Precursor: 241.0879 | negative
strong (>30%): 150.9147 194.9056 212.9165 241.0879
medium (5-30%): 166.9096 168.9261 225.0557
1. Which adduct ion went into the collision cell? [M-H]-
2. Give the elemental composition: C15H14O3
3. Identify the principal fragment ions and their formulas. 225.0557 C14H9O3-
4. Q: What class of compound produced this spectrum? Phenylpropanoids and polyketides / Stilbenes
5. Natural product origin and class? Shikimates and Phenylpropanoids > Stilbenoids > Monomeric stilbenes
6. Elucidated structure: COc1cc(O)cc(C=Cc2ccc(O)cc2)c1
7. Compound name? Pinostilbene
8. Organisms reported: Pinus sibirica
9. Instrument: Orbitrap ID-X
10. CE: NCE 20/45/60 merged
